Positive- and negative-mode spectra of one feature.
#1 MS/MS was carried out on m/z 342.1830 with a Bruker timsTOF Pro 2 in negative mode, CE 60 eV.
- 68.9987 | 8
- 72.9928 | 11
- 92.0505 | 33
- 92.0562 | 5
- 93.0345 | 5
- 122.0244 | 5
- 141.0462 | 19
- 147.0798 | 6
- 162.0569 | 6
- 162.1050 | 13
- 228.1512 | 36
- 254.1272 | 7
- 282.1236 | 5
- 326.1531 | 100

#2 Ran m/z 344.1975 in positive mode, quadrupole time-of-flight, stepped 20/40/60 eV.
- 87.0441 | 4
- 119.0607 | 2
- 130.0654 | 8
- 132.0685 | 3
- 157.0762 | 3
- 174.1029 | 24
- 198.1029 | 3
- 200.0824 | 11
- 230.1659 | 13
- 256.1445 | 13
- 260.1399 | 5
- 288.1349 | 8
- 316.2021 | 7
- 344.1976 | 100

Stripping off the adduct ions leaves 343.1903 from 342.1830 as [M-H]-, 343.1902 from 344.1975 as [M+H]+.
Q: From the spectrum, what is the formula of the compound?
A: C19H25N3O3
Q: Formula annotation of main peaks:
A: from the [M-H]- precursor, 326.1531 C18H20N3O3-, 228.1512 C14H18N3-, 162.1050 C9H12N3-, 68.9987 C3HO2-
Q: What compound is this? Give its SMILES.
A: Cc1c(C(C)(C)C)nn(-c2ccccc2)c1NC(=O)C1COCCO1
